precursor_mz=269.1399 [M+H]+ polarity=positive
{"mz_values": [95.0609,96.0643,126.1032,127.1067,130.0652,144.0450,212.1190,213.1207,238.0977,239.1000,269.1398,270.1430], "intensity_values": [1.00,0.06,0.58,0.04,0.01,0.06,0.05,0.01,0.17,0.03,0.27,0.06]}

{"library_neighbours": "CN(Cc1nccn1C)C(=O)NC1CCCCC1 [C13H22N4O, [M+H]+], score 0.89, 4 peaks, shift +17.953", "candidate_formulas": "C7H18ClFN8 (-0.3 ppm), C15H16N4O (+0.8 ppm), C9H18F2N4O3 (-7.7 ppm); 18 CHNOPSFCl formulas within 10 ppm", "formula": "C15H16N4O", "fragments": "238.0977 C14H12N3O+; 126.1032 C6H12N3+; 95.0609 C5H7N2+", "neutral_losses": "CH5N (methylamine) to 238.0977", "rdbe": "10", "smiles": "c1ccc2cc(C(=O)N(C)Cc3nccn3C)[nH]c2c1", "name": "N-methyl-N-[(1-methyl-1H-imidazol-2-yl)methyl]-1H-indole-2-carboxamide", "instrument": "Bruker timsTOF Pro 2", "collision_energy": "20 eV", "ccs": "165.2"}
